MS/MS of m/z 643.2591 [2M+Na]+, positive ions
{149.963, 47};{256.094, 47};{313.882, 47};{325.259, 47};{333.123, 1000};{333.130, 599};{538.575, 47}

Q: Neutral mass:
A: 310.1351
Q: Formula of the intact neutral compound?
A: C15H22N2O3S
Q: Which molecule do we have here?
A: ethyl 2-({4H,5H,6H,7H,8H-cyclohepta[d][1,3]thiazol-2-yl}carbamoyl)-2,2-dimethylacetate
Q: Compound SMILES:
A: CCOC(=O)C(C)(C)C(=O)Nc1nc2c(s1)CCCCC2
Q: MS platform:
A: Bruker timsTOF Pro 2
Q: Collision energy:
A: 60 eV
Q: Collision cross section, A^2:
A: 258.8
